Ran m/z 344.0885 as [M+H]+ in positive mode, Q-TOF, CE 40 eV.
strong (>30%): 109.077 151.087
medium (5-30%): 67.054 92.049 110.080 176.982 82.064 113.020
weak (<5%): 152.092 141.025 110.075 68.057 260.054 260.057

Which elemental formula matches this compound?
C14H15F2N3O3S
Putative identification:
2,5-difluoro-N-[1-(5-methyl-1,2,4-oxadiazol-3-yl)cyclopentyl]benzene-1-sulfonamide
Compound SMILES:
Cc1nc(C2(NS(=O)(=O)c3cc(F)ccc3F)CCCC2)no1
